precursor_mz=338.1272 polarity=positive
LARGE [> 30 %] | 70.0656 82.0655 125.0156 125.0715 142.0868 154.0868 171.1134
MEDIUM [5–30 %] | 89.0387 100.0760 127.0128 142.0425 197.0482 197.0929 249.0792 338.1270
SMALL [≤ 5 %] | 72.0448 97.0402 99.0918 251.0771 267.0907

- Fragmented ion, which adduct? [M+H]+
- Write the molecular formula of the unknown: C16H20ClN3O3
- Which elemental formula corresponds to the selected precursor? C16H21ClN3O3+
- Key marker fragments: 125.0156 = chlorobenzyl
- Structure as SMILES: CC1OC2(CCN(C(=O)NCc3ccccc3Cl)CC2)NC1=O
- Instrument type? Bruker timsTOF Pro 2
- Collision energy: 20/40/60 eV combined
- Collision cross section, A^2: 181.9
